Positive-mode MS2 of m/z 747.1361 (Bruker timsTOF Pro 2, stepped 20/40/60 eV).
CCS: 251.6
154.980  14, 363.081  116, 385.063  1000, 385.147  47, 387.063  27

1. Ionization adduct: [2M+Na]+
2. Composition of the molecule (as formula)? C17H15FN2O4S
3. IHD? 11
